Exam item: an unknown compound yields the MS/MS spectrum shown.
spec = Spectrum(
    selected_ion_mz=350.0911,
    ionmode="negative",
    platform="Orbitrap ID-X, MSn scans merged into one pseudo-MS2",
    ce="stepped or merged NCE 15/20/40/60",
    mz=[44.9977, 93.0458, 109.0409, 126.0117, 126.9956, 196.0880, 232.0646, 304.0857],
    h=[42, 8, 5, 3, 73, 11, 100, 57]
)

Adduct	[M+HCOO]-
Formula	C15H16ClN3O2
Smiles	O(c1cccc(Cl)c1)C(C)C(=O)NCc1cc(C)ncn1
